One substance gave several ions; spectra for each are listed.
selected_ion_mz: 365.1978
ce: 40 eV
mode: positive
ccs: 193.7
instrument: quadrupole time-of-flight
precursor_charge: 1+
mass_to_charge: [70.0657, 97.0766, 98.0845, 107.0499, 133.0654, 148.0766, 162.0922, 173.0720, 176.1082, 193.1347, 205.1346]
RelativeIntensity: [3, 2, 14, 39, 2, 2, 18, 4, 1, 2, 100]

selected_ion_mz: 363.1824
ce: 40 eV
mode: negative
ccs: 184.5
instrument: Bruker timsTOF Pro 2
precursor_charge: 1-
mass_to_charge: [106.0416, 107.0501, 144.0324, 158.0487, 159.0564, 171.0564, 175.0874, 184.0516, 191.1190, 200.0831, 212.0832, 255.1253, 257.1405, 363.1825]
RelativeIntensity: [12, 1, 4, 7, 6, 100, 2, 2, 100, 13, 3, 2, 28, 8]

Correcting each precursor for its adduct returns 364.1905 from 365.1978 as [M+H]+; 364.1897 from 363.1824 as [M-H]-.
formula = C21H24N4O2
fragments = from the [M-H]- precursor, 257.1405 C14H17N4O-, 200.0831 C11H10N3O-, 191.1190 C11H15N2O-, 171.0564 C10H7N2O-, 158.0487 C9H6N2O-
smiles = O=c1[nH]c(CCN2CCN(Cc3cccc(O)c3)CC2)nc2ccccc12
